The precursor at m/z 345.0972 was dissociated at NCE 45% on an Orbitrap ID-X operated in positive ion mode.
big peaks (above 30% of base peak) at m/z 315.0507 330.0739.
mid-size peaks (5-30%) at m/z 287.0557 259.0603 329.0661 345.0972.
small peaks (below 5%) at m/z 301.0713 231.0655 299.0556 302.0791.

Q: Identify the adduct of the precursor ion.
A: [M+H]+
Q: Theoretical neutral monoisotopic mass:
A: 344.0896
Q: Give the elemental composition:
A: C18H16O7
Q: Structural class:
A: Phenylpropanoids and polyketides > Flavonoids > O-methylated flavonoids
Q: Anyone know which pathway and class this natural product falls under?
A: Shikimates and Phenylpropanoids; Flavonoids
Q: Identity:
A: Pachypodol
Q: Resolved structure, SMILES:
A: COc1cc(O)c2c(=O)c(OC)c(-c3ccc(O)c(OC)c3)oc2c1
